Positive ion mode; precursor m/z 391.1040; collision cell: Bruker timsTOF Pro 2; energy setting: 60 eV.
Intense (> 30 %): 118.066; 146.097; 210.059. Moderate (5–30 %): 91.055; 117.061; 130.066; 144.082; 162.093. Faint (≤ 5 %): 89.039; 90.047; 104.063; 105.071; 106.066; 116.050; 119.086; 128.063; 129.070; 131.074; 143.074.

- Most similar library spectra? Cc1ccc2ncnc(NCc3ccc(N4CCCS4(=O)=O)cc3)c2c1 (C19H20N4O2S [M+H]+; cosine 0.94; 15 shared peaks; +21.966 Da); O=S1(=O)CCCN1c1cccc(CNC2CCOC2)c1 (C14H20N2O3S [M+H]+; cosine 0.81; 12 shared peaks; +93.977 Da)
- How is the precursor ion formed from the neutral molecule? [M+H]+
- What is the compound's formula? C18H16F2N4O2S
- Fragmentation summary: 210.059 C10H12NO2S+
- Structure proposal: O=S1(=O)CCCN1c1ccc(CNc2ncnc3cc(F)c(F)cc23)cc1
